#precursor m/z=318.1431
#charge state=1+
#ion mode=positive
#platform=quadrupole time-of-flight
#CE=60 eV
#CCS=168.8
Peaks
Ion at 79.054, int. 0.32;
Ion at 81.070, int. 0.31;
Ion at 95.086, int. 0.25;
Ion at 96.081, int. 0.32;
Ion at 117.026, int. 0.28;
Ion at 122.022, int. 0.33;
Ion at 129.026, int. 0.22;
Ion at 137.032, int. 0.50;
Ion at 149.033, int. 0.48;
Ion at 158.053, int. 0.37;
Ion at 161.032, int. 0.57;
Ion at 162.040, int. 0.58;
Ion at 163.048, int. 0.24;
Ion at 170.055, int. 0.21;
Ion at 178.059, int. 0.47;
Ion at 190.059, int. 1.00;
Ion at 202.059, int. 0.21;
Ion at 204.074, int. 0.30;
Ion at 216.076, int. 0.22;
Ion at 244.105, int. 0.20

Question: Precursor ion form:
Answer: [M+H]+
Question: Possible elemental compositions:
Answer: C14H18F3N3O2 (+2.2 ppm), C12H23N5OS2 (+4.5 ppm), C14H21F2N3OS (-4.8 ppm), C17H15N7 (-9.7 ppm), C12H26F2NO2PS (-10.0 ppm); 40 CHNOPSFCl formulas within 10 ppm
Question: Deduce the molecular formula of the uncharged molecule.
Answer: C14H18F3N3O2
Question: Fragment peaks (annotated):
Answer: 190.059 C7H7F3N3+, 178.059 C6H7F3N3+, 162.040 C6H5F3N2+, 161.032 C6H4F3N2+, 149.033 C5H4F3N2+
Question: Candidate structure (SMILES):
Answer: C(F)(F)(F)c1cc(N2CCCC(CCC(=O)O)C2)nc(C)n1
Question: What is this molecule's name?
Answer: 3-{1-[2-methyl-6-(trifluoromethyl)pyrimidin-4-yl]piperidin-3-yl}propanoic acid
